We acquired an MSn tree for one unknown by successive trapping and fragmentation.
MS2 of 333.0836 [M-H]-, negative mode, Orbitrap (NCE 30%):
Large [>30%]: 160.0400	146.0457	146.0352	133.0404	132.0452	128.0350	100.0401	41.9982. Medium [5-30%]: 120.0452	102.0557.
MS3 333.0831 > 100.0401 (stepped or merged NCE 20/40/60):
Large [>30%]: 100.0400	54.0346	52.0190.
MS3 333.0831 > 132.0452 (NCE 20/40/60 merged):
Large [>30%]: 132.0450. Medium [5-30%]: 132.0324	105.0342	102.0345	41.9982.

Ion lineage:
C14H13N4O6- -(C10H7N3O4)-> C4H6NO2-
formula	C14H14N4O6
smiles	O=C(O)CCC(NC(=O)Cn1nnc2ccccc2c1=O)C(=O)O
